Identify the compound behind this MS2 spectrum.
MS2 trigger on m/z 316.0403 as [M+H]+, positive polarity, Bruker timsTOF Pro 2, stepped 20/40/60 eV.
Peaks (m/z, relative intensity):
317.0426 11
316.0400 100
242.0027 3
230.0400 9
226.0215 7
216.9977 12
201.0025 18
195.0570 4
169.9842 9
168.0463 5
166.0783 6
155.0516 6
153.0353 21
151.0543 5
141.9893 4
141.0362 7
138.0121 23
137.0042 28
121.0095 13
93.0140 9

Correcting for [M+H]+, the parent compound comes out at 316.0403 - 1.0073 = 315.0330 Da.
Formula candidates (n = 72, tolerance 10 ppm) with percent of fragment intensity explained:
C12H14NO5PS 0.0 ppm, 90%
C10H8F2N5O3P -0.8 ppm, 91%
C11H10FN3O5S +1.6 ppm, 95%
C8H11F2N3O6S -2.0 ppm, 93%
C7H9F3N5O4P -4.4 ppm, 93%
Best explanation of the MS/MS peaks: C11H10FN3O5S (+1.6 ppm, RDBE 8).
Proposed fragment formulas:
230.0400 C8H9FN3O2S+, loss of C3H2O3
216.9977 C8H6FO4S+, loss of C3H5N3O
201.0025 C8H6FO3S+, loss of C3H5N3O2
153.0353 C8H6FO2+, loss of C3H5N3O3S
137.0042 C7H2FO2+, loss of C4H9N3O3S
121.0095 C7H2FO+, loss of C4H9N3O4S
93.0140 C6H2F+, loss of C5H9N3O5S
We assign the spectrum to methyl 3-fluoro-4-[(5-methyl-1,2,4-oxadiazol-3-yl)sulfamoyl]benzoate, formula C11H10FN3O5S, SMILES c1(F)cc(C(=O)OC)ccc1S(=O)(=O)Nc1noc(C)n1.
